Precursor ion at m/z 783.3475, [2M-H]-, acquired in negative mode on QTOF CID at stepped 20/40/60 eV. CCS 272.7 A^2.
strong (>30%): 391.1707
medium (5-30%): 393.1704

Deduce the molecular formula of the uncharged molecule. C20H28N2O4S.
